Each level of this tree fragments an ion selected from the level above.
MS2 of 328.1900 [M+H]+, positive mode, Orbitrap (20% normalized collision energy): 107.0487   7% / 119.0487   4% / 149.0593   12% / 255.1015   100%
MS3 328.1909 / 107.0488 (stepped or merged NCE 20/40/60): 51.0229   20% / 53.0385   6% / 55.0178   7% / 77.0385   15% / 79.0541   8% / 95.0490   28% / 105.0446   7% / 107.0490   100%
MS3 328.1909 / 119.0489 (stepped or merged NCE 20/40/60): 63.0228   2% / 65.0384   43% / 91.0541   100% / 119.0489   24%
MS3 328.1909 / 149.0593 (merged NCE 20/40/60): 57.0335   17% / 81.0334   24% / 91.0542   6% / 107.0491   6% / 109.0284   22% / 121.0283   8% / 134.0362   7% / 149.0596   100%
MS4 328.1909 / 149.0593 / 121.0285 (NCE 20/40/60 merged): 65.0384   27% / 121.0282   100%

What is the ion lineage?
C20H26NO3+, minus C13H19NO2 gives C7H7O+
C20H26NO3+, minus C12H19NO2 gives C8H7O+
C20H26NO3+, minus C11H17NO gives C9H9O2+, minus C2H4 gives C7H5O2+
Question: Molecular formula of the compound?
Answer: C20H25NO3
Question: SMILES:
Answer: CC(C)(C)NCc1ccc(OCC2COc3ccccc3O2)cc1
